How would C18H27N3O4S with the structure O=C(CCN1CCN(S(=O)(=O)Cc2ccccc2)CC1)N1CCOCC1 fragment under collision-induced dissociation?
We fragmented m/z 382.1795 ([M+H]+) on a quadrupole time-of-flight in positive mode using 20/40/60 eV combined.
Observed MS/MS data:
over 30%: 91.054 [C7H7+] 253.101 [C12H17N2O2S+] 382.181 [C18H28N3O4S+]. 5 to 30%: 189.139. up to 5%: 70.065 [C4H8N+] 99.091 [C5H11N2+] 146.097 255.099.
